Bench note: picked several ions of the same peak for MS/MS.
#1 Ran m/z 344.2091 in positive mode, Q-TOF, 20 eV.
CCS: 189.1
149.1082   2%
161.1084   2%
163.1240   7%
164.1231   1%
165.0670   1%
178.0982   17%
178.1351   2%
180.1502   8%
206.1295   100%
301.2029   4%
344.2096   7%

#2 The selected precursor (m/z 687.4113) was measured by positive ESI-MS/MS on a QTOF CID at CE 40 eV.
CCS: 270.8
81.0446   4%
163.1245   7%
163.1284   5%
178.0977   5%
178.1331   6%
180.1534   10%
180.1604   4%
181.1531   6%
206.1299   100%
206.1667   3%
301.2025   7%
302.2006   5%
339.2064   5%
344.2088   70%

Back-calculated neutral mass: 343.2018 from 344.2091 as [M+H]+; 343.2020 from 687.4113 as [2M+H]+.
FORMULA: C18H25N5O2
FRAGMENTS: from the [2M+H]+ precursor, 344.2088 C18H26N5O2+, 206.1299 C11H16N3O+, 178.1331 C10H16N3+, 178.0977 C9H12N3O+, 163.1245 C10H15N2+
SMILES: CCn1cc(C2CCN(C(=O)Nc3c(C)noc3C3CC3)CC2)cn1
